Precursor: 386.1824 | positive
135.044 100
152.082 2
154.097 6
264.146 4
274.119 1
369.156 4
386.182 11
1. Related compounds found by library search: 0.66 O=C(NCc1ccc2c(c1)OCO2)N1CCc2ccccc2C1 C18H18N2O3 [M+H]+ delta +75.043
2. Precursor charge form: [M+H]+
3. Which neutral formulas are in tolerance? C19H23N5O4 (+0.3 ppm), C15H28FNO9 (+0.8 ppm), C16H24FN5O5 (-2.7 ppm), C18H28ClN3O4 (-4.4 ppm); 38 CHNOPSFCl formulas within 5 ppm
4. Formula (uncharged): C19H23N5O4
5. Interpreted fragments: 369.156 C19H21N4O4+, 264.146 C12H18N5O2+, 154.097 C7H12N3O+, 135.044 C8H7O2+
6. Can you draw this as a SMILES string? C1C(Oc2cncc(N(C)C)n2)CCN1C(=O)NCc1ccc2c(c1)OCO2
7. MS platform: Orbitrap ID-X
8. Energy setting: 20% (normalized)
